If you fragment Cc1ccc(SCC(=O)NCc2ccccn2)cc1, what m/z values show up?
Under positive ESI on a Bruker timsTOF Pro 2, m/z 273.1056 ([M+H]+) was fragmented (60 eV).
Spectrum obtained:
Intense [> 30 %]:
92.050 [C6H6N+]
Moderate [5–30 %]:
65.039	91.054 [C7H7+]	107.061 [C6H7N2+]
Faint [≤ 5 %]:
77.039 [C6H5+]	80.050 [C5H6N+]	93.070 [C7H9+]	109.076 [C6H9N2+]	137.043 [C8H9S+]
Collision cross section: 160.8
